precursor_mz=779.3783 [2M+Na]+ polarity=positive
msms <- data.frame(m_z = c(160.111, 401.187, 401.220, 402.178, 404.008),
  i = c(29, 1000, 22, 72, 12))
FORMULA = C23H26N2O3
SMILES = COCc1c(C(=O)N(C)Cc2ccccc2N2CCCC2)oc2ccccc12
NAME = 3-(methoxymethyl)-N-methyl-N-{[2-(pyrrolidin-1-yl)phenyl]methyl}-1-benzofuran-2-carboxamide
INSTRUMENT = Bruker timsTOF Pro 2
COLLISION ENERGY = 40 eV
CCS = 279.2
